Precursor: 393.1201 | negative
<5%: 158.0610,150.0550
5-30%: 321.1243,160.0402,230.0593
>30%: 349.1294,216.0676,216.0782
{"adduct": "[M-H]-", "formula": "C20H18N4O5", "precursor_ion": "C20H17N4O5-", "fragments": "349.1294 C19H17N4O3-, 216.0782 C11H10N3O2-, 160.0402 C9H6NO2-, 150.0550 C8H8NO2-", "neutral_losses": "CO2 (carbon dioxide) to 349.1294", "smiles": "Cc1c(C(=O)NC(C(=O)O)c2ccccc2)nnn1-c1ccc2c(c1)OCCO2", "instrument": "Bruker timsTOF Pro 2", "collision_energy": "20 eV", "ccs": "283.8"}
